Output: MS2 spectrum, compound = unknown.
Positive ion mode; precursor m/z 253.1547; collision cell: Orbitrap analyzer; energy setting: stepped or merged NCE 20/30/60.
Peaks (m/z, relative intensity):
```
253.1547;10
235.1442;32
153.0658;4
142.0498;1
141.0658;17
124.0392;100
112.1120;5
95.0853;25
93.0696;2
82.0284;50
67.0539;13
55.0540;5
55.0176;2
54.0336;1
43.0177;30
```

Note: [M+H]+ assumed; M = 253.1547 - 1.0073 = 252.1474 Da.
Q: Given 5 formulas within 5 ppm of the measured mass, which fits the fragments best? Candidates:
C13H20N2O3 +0.1 ppm, 100%
C11H22F2N2S +1.0 ppm, 17%
C7H21N6O2P +4.2 ppm, 28%
The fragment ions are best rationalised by C13H20N2O3 (delta +0.1 ppm, RDBE 5).
Main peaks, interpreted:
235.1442 C13H19N2O2+, loss of water (H2O)
141.0658 C6H9N2O2+, loss of C7H12O
124.0392 C6H6NO2+, loss of C7H15NO
95.0853 C7H11+, loss of C6H10N2O3
82.0284 C4H4NO+, loss of C9H17NO2
67.0539 C5H7+, loss of C8H14N2O3
43.0177 C2H3O+, loss of C11H18N2O2
Possible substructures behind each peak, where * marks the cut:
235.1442 *CC1(CNC(=O)c2c(C)noc2C)CCCC1
141.0658 *NC(=O)c1c(C)noc1C
124.0392 *C(=O)c1c(C)noc1C
95.0853 *CC1(C*)CCCC1
Solution: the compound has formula C13H20N2O3 and SMILES C1CCC(CO)(CNC(=O)c2c(C)noc2C)C1.
